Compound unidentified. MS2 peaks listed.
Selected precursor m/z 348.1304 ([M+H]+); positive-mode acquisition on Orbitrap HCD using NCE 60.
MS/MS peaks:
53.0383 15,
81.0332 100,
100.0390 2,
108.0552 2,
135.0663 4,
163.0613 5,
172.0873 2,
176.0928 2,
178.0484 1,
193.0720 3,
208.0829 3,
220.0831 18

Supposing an [M+H]+ ion, M works out to 348.1304 - 1.0073 = 347.1231 Da.
We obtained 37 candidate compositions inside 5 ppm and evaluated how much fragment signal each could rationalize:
C15H17N5O5 +0.4 ppm, 100%
C13H19F2N5O2S +1.1 ppm, 100%
C15H25NO4S2 +1.8 ppm, 94%
Candidate C15H17N5O5 preferred (+0.4 ppm, RDBE 10); candidates such as C13H19F2N5O2S achieve the same coverage only with more heteroatom kinds.
Main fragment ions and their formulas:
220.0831 C9H10N5O2+, loss of C6H8O3
193.0720 C8H9N4O2+, loss of C7H9NO3
163.0613 C7H7N4O+, loss of C8H11NO4
135.0663 C6H7N4+, loss of C9H11NO5
81.0332 C5H5O+, loss of C10H13N5O4
53.0383 C4H5+, loss of C11H13N5O5
Substructure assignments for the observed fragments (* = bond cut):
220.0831 *CNc1nc2c(c(=O)n(C)c(=O)n2C)n1C*
193.0720 *Cn1c(*)nc2c1c(=O)n(C)c(=O)n2C
81.0332 *Cc1ccco1
Solution: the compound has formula C15H17N5O5 and SMILES COC(=O)Cn1c(NCc2ccco2)nc2c1c(=O)n(C)c(=O)n2C.
